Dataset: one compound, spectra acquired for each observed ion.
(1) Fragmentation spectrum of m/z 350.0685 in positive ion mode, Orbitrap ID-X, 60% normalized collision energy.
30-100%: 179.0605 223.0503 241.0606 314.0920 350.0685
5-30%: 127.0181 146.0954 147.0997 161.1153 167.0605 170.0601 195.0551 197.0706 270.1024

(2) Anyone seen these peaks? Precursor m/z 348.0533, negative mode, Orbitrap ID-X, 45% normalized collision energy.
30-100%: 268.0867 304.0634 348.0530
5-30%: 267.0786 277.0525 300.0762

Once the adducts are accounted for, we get 349.0612 from 350.0685 as [M+H]+; 349.0606 from 348.0533 as [M-H]-.
1. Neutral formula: C19H12ClN3O2
2. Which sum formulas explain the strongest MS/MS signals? from the [M+H]+ precursor, 314.0920 C19H12N3O2+, 223.0503 C13H7N2O2+, 197.0706 C12H9N2O+, 195.0551 C12H7N2O+, 179.0605 C12H7N2+
3. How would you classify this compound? Organoheterocyclic compounds > Diazanaphthalenes > Naphthyridines
4. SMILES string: O=C(O)c1ccc2c(c1)nc(Nc1cccc(Cl)c1)c1ccncc12
5. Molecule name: Silmitasertib
